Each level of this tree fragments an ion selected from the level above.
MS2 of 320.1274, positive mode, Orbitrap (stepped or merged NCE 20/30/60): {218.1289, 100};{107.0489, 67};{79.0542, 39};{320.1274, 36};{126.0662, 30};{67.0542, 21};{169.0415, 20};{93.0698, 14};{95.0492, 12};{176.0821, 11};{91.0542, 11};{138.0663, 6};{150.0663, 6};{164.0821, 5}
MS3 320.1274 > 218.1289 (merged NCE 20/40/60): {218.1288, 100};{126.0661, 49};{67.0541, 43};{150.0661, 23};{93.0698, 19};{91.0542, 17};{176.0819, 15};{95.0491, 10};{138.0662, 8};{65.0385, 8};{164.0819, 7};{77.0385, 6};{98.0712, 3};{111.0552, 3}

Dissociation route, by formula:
C15H19ClN5O+ -(C3H3ClN2)-> C12H16N3O+
Question: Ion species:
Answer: [M+H]+
Question: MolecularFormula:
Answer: C15H18ClN5O
Question: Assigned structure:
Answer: Cn1ccnc(N2C3CCC2CC(n2cc(Cl)cn2)C3)c1=O
